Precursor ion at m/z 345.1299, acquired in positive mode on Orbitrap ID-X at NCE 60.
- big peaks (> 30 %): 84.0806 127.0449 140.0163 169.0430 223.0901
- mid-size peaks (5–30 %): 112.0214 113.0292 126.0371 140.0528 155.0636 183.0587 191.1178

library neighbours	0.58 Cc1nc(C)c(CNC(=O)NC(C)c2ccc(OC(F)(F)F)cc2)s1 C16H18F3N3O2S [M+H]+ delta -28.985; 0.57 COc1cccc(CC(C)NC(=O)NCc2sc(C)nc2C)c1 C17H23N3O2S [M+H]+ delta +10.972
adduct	[M+H]+
formula	C15H24N2O3S2
precursor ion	C15H25N2O3S2+
fragments	223.0901 C11H15N2OS+; 183.0587 C8H11N2OS+; 169.0430 C7H9N2OS+; 155.0636 C7H11N2S+; 140.0163 C6H6NOS+; 127.0449 C6H9NS+; 113.0292 C5H7NS+; 84.0806 C5H10N+
smiles	Cc1nc(C)c(C(=O)N2CCC(S(=O)(=O)CC(C)C)CC2)s1
